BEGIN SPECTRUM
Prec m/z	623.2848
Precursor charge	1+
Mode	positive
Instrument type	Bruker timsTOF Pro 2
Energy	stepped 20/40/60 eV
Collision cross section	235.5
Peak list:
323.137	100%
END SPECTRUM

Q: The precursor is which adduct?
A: [2M+Na]+
Q: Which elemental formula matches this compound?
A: C17H20N2O3
